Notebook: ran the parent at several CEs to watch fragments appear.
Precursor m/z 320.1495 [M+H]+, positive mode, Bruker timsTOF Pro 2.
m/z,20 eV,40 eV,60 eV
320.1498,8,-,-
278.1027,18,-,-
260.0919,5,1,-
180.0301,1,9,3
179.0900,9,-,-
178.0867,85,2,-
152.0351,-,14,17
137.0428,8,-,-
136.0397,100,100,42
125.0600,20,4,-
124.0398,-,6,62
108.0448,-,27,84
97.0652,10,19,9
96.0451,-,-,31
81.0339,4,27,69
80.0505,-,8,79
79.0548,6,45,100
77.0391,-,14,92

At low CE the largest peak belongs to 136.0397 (C7H6NO2+); by high CE, 79.0548 (C6H7+) is largest.
Question: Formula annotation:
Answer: C17H21NO5
Question: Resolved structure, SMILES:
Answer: CC(C)Oc1ccc(C(=O)O)cc1NC(=O)C1CC2CCC1O2
